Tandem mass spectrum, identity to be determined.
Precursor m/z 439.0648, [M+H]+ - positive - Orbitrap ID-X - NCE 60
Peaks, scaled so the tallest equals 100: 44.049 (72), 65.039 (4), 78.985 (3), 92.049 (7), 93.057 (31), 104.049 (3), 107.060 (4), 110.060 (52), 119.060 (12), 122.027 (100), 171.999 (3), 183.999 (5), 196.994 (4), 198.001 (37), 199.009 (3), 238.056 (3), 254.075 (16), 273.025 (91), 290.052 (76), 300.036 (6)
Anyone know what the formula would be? C18H19ClN4O3S2. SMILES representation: Cc1cc(Cl)cc2sc(N(Cc3ccccn3)C(=O)CN(C)S(C)(=O)=O)nc12.
